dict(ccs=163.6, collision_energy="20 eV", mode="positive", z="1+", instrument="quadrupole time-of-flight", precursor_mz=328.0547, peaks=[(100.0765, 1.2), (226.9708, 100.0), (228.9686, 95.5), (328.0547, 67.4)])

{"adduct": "[M+H]+", "neutral_mass": "327.0470", "formula": "C14H18BrNO3", "fragments": "226.9708 C9H8BrO2+", "groups": "alcohol; tertiary amine; benzene ring; piperidine; aryl bromide", "smiles": "OC1CCN(Cc2cc3c(cc2Br)OCCO3)CC1"}
